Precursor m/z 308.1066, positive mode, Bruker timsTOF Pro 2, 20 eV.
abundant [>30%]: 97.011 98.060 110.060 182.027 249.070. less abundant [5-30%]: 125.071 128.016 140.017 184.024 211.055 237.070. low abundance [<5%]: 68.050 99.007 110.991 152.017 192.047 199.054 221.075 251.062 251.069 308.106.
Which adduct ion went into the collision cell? [M+H]+
Chemical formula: C14H17N3O3S
Candidate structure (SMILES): CC(=O)NCc1ccc(C(=O)NCc2c(C)noc2C)s1
